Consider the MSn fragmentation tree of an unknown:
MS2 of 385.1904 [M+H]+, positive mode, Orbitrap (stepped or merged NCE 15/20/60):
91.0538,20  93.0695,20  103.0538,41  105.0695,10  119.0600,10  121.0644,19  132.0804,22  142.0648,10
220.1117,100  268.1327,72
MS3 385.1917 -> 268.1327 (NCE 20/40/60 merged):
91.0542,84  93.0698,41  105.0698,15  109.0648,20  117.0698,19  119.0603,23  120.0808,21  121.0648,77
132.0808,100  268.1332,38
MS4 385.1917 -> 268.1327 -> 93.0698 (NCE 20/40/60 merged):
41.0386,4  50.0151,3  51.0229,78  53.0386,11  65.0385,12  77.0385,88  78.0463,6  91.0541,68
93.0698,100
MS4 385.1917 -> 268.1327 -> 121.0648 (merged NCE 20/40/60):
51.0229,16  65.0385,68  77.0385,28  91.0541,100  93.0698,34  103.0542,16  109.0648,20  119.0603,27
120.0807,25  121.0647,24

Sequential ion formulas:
C25H25N2O2+ -(C8H7N)-> C17H18NO2+ -(C10H9NO2)-> C7H9+
C25H25N2O2+ -(C8H7N)-> C17H18NO2+ -(C9H9NO)-> C8H9O+
Q: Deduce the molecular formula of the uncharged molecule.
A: C25H24N2O2
Q: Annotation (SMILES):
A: Cc1ccc(OCC(=O)NCC(c2ccccc2)c2c[nH]c3ccccc23)cc1
Q: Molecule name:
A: N-[2-(1H-indol-3-yl)-2-phenylethyl]-2-(4-methylphenoxy)acetamide
